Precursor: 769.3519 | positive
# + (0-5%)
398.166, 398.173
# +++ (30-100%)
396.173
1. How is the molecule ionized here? [2M+Na]+
2. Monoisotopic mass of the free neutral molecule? 373.1824
3. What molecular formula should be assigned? C20H27N3O2S
4. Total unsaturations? 9
5. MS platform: Bruker timsTOF Pro 2
6. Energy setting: stepped 20/40/60 eV
7. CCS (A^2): 273.0
